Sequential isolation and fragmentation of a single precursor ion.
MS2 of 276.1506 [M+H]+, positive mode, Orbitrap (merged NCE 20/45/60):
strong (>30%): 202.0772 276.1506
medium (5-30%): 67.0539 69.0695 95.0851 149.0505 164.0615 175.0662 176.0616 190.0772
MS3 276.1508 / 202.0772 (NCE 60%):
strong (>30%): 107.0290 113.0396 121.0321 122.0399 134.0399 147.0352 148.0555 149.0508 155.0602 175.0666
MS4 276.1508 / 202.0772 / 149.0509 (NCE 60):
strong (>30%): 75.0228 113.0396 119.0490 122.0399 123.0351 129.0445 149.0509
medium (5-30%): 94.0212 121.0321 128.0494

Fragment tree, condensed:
C15H19FN3O+, minus C4H10O gives C11H9FN3+, minus C3H3N gives C8H6FN2+
Proposed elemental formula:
C15H18FN3O
What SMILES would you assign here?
CC1(C)CCC(CNc2ncnc3ccc(F)cc23)O1
What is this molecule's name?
N-[(5,5-dimethyloxolan-2-yl)methyl]-6-fluoroquinazolin-4-amine
